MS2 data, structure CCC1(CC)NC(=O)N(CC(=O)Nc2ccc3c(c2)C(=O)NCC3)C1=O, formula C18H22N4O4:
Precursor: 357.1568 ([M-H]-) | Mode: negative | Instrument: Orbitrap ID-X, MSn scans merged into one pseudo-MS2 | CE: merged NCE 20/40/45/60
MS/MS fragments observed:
(41.9983, 214) "CNO-"
(108.0091, 28) "C5H2NO2-"
(111.0200, 33) "C4H3N2O2-"
(125.0354, 170) "C5H5N2O2-"
(126.0434, 30) "C5H6N2O2-"
(155.0824, 382) "C7H11N2O2-"
(159.0564, 52) "C9H7N2O-"
(161.0719, 614) "C9H9N2O-"
(169.0976, 67) "C8H13N2O2-"
(187.0508, 26) "C10H7N2O2-"
(216.0772, 44) "C11H10N3O2-"
(218.0931, 687) "C11H12N3O2-"
(244.0721, 87) "C12H10N3O3-"
(313.0938, 144) "C15H13N4O4-"
(328.1173, 63) "C16H16N4O4-"
(357.1566, 999) "C18H21N4O4-"
